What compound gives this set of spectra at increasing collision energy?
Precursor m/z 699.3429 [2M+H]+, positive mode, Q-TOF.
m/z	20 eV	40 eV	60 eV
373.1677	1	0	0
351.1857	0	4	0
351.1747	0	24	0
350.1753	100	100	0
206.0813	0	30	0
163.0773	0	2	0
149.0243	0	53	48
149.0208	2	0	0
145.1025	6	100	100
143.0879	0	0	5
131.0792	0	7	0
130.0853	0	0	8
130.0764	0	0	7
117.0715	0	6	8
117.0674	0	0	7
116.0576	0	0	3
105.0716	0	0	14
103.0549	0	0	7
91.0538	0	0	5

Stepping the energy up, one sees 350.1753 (C22H24NO3+) lose its lead to 145.1025 (C11H13+).
Exercise: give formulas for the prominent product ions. 350.1753 C22H24NO3+; 206.0813 C11H12NO3+; 149.0243 C8H5O3+; 145.1025 C11H13+; 105.0716 C8H9+. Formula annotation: C22H23NO3. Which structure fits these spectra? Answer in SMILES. O=C(O)c1ccc(C(=O)N(C2CC2)C2CC(c3ccccc3C)C2)cc1.
